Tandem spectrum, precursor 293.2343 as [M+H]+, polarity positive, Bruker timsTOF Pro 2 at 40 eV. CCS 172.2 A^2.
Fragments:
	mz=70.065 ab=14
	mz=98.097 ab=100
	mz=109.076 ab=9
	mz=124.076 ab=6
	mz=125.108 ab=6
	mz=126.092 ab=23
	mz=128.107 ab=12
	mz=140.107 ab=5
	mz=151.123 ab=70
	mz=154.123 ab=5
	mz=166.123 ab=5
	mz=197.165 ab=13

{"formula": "C16H28N4O", "name": "N-[3-(3,5-dimethyl-1H-pyrazol-1-yl)-2-methylpropyl]-1-methylpiperidine-3-carboxamide", "smiles": "Cc1cc(C)n(CC(C)CNC(=O)C2CCCN(C)C2)n1"}
